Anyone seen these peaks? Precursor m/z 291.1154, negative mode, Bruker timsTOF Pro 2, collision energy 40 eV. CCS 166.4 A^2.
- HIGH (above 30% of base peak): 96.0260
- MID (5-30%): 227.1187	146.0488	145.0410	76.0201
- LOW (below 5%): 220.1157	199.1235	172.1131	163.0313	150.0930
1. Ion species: [M-H]-
2. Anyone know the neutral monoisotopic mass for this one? 292.1223
3. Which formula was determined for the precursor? C15H16FN2O3-
4. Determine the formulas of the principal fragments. 227.1187 C14H15N2O-, 146.0488 C8H6N2O-, 145.0410 C8H5N2O-, 96.0260 C5H3FN-
5. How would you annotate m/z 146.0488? C8H6N2O-
6. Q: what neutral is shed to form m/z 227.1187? CHFO2
7. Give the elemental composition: C15H17FN2O3
8. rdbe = 8
9. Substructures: carboxylic acid, amide, pyridine, pyrrolidine, aryl fluoride
10. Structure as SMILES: O=C(O)C1CC2CCCCC2N1C(=O)c1cncc(F)c1
